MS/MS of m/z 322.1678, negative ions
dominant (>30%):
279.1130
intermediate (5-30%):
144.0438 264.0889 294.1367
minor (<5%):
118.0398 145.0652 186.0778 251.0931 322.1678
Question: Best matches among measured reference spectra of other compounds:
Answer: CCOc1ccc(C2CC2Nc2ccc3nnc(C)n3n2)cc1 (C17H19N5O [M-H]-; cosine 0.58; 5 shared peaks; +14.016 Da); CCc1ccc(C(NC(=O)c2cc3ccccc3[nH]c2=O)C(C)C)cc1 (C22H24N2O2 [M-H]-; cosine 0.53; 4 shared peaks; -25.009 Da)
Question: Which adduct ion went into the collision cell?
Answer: [M-H]-
Question: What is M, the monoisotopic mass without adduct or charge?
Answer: 323.1746
Question: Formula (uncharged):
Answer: C18H21N5O
Question: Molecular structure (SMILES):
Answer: C1CCC1(CNc1ncnc2c1cnn2C)c1ccc(OC)cc1
Question: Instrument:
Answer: Bruker timsTOF Pro 2
Question: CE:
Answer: 40 eV
Question: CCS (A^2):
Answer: 184.2
